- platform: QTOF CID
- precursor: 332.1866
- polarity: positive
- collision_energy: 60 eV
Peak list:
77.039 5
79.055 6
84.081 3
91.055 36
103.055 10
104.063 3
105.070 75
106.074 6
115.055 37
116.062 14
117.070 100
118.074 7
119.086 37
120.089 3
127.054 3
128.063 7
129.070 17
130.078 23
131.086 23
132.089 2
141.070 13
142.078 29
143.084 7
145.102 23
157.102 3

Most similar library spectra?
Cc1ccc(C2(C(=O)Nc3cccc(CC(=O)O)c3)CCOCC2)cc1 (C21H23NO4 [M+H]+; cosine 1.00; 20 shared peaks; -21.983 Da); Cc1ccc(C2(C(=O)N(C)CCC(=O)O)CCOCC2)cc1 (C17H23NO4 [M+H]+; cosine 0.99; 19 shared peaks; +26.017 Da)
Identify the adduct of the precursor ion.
[M+H]+
Calc. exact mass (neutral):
331.1784
Neutral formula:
C19H25NO4
Substructures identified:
carboxylic acid, amide, benzene ring, piperidine
Compound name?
1-[4-(4-methylphenyl)oxane-4-carbonyl]piperidine-4-carboxylic acid
Structure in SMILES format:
Cc1ccc(C2(C(=O)N3CCC(C(=O)O)CC3)CCOCC2)cc1
